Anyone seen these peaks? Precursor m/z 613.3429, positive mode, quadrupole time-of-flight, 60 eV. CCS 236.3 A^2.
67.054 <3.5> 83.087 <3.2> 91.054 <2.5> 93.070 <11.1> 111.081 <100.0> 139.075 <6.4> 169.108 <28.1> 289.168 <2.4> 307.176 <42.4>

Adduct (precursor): [2M+H]+. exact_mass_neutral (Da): 306.1692. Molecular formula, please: C15H22N4O3. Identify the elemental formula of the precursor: C30H45N8O6+. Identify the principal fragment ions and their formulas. 307.176 C15H23N4O3+, 169.108 C7H13N4O+, 111.081 C7H11O+. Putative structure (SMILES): CC1(C(=O)N2CCCC(c3nc(=O)[nH][nH]3)C2)CC2CCC1O2.
